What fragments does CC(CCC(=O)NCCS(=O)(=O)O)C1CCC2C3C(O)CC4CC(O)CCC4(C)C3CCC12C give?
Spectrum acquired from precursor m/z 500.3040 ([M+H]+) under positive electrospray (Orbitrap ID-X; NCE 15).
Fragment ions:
Mass,int
126.0214,6.8
161.1319,3.1
175.1477,3.9
201.1633,5.2
208.0632,6.4
215.1791,3.1
339.2681,8.6
464.2830,100.0
